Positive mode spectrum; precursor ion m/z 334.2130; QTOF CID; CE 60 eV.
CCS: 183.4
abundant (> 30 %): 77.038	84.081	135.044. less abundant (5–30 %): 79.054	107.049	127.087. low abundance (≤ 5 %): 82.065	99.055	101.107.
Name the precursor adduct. [M+H]+. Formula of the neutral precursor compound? C18H27N3O3. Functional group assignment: amide; phenol; urea; benzene ring; piperidine. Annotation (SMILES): CC(C)(C)NC(=O)N1CCC(NC(=O)c2cccc(C)c2O)CC1.
